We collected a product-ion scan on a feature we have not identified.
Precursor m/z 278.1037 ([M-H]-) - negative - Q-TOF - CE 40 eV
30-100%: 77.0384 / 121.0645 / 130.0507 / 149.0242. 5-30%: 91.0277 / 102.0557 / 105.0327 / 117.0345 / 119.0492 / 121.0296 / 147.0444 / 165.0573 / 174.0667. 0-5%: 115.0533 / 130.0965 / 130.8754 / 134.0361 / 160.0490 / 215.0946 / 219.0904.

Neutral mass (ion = [M-H]-): 278.1037 + 1.0073 = 279.1110 Da.
Mass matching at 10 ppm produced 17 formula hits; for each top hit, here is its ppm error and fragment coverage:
C14H17NO5 +1.1 ppm, 94%
C12H19F2NO2S +1.9 ppm, 83%
C8H18N5O4P +4.8 ppm, 84%
C12H16F3NO3 +9.8 ppm, 73%
On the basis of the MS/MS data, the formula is C14H17NO5 (+1.1 ppm; 7 rings and double bonds).
Product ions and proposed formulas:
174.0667 C11H10O2-, loss of C3H6NO3
147.0444 C9H7O2-, loss of C5H9NO3
130.0507 C5H8NO3-, loss of C9H8O2
121.0645 C8H9O-, loss of C6H7NO4
119.0492 C8H7O-, loss of C6H9NO4
117.0345 C8H5O-, loss of C6H11NO4
105.0327 C7H5O-, loss of C7H11NO4
102.0557 C4H8NO2-, loss of C10H8O3
77.0384 C6H5-, loss of C8H11NO5
Fragment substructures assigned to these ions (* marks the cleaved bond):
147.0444 *C(=O)C(OC)c1ccccc1
130.0507 *N1CCOCC1C(=O)O
121.0645 *C(OC)c1ccccc1
119.0492 *C(OC)c1ccccc1
Confirmed: COC(C(=O)N1CCOCC1C(=O)O)c1ccccc1 (C14H17NO5).
